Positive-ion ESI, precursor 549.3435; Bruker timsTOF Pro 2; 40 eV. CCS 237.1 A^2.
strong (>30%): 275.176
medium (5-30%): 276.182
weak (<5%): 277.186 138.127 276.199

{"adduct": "[2M+H]+", "formula": "C16H22N2O2", "rdbe": "7", "smiles": "C1CCCC2C1CC(C)N2C(=O)c1c[nH]c(=O)cc1C"}
